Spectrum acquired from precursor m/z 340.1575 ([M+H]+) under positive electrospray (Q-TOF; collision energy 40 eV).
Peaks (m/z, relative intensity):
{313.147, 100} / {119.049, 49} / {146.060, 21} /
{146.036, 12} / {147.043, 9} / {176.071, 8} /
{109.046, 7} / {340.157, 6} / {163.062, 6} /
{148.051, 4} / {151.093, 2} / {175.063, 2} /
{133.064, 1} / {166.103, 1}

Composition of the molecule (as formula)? C18H18FN5O. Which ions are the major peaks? 109.046 C7H6F+. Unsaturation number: 12. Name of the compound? N-[2-(3-fluorophenyl)-2-methylpropyl]-6-(1H-1,2,4-triazol-1-yl)pyridine-3-carboxamide. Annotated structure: CC(C)(CNC(=O)c1ccc(-n2cncn2)nc1)c1cccc(F)c1.
